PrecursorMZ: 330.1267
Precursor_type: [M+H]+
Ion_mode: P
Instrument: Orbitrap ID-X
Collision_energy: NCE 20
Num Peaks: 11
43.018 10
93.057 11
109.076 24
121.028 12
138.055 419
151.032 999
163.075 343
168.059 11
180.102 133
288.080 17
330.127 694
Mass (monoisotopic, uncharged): 329.1198
Parent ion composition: C17H20N3O2S+
Which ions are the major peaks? 163.075 C10H11O2+; 151.032 C7H7N2S+; 138.055 C7H8NO2+
m/z 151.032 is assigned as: C7H7N2S+
Single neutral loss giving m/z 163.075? C7H9N3S
Formula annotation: C17H19N3O2S
RDBE: 10
Substructure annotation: amide; benzene ring; pyridine
Predicted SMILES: CC(C)Oc1ccccc1C(=O)NC(=S)NCc1cccnc1
